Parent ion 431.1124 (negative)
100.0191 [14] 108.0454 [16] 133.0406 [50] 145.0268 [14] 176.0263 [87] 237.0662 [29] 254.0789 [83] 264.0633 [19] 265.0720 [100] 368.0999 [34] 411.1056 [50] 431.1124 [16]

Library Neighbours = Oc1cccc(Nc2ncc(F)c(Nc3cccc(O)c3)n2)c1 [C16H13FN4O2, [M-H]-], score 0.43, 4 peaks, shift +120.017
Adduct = [M-H]-
Neutral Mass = 432.1209
Formula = C21H16F4N4O2
Neutral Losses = FH (hydrogen fluoride) to 411.1056
Smiles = CC1=C(C(=O)Nc2cc3cn[nH]c3cc2F)C(c2ccc(C(F)(F)F)cc2)CC(=O)N1
Instrument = Orbitrap ID-X, MSn scans merged into one pseudo-MS2
Collision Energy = merged NCE 20/30/40/60
